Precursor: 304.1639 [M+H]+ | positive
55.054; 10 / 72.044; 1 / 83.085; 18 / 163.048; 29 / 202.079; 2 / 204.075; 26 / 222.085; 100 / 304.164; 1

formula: C14H20F3N3O
fragments: 222.085 C8H11F3N3O+; 204.075 C8H9F3N3+; 163.048 C6H6F3N2+; 83.085 C6H11+; 55.054 C4H7+
smiles: Cc1cc(C(F)(F)F)nn1CC(=O)N(C)C1CCCCC1
instrument: Orbitrap ID-X
collision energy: NCE 30
